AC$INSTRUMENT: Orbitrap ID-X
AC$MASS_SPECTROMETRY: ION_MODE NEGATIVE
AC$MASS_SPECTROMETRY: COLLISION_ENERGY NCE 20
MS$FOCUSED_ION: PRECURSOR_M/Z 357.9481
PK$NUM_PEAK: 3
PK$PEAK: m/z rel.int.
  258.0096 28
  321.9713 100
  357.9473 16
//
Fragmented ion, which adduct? [M-H]-
Monoisotopic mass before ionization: 358.9568
Elemental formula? C9H11Cl2N3O4S2
Predicted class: Benzothiadiazines
Annotated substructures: aniline nitrogen; sulfonamide; benzene ring; aryl chloride
So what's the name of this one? methyclothiazide
Canonical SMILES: NS(=O)(=O)c1cc2c(cc1Cl)NC(CCl)N(C)S2(=O)=O
